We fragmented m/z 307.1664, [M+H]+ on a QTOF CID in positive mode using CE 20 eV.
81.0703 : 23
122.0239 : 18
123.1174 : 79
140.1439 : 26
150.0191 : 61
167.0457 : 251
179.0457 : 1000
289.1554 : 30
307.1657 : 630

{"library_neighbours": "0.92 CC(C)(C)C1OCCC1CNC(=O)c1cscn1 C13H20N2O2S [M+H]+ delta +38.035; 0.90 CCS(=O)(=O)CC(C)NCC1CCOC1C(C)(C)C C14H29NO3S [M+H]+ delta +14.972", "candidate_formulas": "C15H27ClO4 (-2.2 ppm), C16H22N2O4 (+3.8 ppm), C12H24FN4O2P (-9.7 ppm); 26 CHNOPSFCl formulas within 10 ppm", "formula": "C16H22N2O4", "rdbe": "7", "name": "6-{[2-methyl-2-(oxan-2-yl)propyl]carbamoyl}pyridine-3-carboxylic acid", "smiles": "CC(C)(CNC(=O)c1ccc(C(=O)O)cn1)C1CCCCO1"}
